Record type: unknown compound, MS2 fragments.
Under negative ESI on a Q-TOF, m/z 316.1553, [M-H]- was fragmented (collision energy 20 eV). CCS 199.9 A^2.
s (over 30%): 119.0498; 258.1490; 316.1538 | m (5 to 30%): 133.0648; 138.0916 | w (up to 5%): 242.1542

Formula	C18H23NO4
Smiles	CC(NC(=O)C1CCC=CCC1)c1ccc(OCC(=O)O)cc1
